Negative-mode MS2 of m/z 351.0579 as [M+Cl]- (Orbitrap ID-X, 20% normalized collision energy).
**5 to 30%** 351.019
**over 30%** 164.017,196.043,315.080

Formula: C16H16N2O3S
Neutral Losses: ClH (hydrogen chloride) to 315.080
Smiles: COC(=O)c1c(NC(=O)Nc2ccccc2)sc2c1CCC2
